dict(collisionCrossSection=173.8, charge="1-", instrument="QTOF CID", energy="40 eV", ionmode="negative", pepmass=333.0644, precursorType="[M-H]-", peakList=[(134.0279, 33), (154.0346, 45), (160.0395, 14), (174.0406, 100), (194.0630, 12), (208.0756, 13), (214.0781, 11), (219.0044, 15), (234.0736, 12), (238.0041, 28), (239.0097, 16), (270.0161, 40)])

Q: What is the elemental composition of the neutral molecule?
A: C12H13F3N4O2S
Q: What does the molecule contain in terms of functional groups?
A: aniline nitrogen, sulfonamide, benzene ring, pyrazole, trifluoromethyl
Q: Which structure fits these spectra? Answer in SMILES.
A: Cn1cc(CNc2ccc(S(N)(=O)=O)cc2C(F)(F)F)cn1
Q: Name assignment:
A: 4-{[(1-methyl-1H-pyrazol-4-yl)methyl]amino}-3-(trifluoromethyl)benzene-1-sulfonamide
